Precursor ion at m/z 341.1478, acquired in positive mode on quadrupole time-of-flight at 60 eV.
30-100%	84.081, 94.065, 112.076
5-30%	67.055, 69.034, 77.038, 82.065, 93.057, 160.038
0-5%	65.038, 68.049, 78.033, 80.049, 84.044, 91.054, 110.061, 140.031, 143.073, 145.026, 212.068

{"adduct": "[M+H]+", "formula": "C17H19F3N2O2", "smiles": "C1(C(=O)Nc2cccc(C(F)(F)F)c2)CCN(C(=O)C2CC2)CC1"}
